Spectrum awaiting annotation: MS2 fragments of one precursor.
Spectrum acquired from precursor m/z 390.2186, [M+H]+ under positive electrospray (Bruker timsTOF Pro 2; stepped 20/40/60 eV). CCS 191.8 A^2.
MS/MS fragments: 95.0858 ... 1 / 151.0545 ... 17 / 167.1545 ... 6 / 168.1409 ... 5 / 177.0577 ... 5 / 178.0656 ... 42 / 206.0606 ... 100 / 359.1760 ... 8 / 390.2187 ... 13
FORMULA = C24H27N3O2
SMILES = CNC(=O)CC1(CNC(=O)c2ccccc2-c2ccccc2C#N)CCCCC1
